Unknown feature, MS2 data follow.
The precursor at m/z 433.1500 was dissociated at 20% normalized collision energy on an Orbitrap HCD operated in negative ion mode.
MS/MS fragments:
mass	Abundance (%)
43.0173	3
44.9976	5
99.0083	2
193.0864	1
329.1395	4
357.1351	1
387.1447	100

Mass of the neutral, [M+HCOO]- basis: 433.1500 - 44.9982 = 388.1518 Da
5 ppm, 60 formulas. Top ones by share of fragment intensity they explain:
C15H17FN10O2 -0.5 ppm, 100%
C21H24O7 -1.0 ppm, 97%
C18H16N10O +2.4 ppm, 100%
Rather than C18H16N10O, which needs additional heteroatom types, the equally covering C21H24O7 is selected (-1.0 ppm, RDBE 10).
Can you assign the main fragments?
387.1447 C21H23O7-, loss of formic acid from the adduct (CH2O2)
329.1395 C19H21O5-, loss of C3H4O4
44.9976 CHO2-, loss of C21H24O7
Output: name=Trachelogenin; formula=C21H24O7; smiles=C1(Cc2ccc(OC)c(OC)c2)COC(=O)C1(O)Cc1ccc(O)c(OC)c1
Stereo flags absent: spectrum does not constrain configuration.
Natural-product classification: Shikimates and Phenylpropanoids / Lignans
Natural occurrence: Ipomoea cairica, Trachelospermum axillare, Trachelospermum asiaticum, among others
